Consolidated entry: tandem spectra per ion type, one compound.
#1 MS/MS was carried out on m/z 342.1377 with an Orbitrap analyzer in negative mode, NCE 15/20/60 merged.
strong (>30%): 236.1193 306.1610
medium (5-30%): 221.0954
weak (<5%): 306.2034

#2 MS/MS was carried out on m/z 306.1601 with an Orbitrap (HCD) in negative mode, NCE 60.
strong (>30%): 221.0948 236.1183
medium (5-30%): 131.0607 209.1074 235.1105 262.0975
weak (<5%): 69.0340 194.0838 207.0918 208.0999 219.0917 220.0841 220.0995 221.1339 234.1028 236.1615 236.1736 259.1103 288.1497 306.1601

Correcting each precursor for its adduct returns 307.1683 from 342.1377 as [M+Cl]-; 307.1674 from 306.1601 as [M-H]-.
{"formula": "C19H21N3O", "fragments": "from the [M-H]- precursor, 262.0975 C16H12N3O-, 236.1183 C15H14N3-, 221.0948 C14H11N3-, 209.1074 C14H13N2-, 131.0607 C8H7N2-", "smiles": "CCCC(=O)Nc1cc(-c2nc3ccc(C)cc3[nH]2)ccc1C", "name": "N-[2-METHYL-5-(6-METHYL-1H-1,3-BENZODIAZOL-2-YL)PHENYL]BUTANAMIDE"}
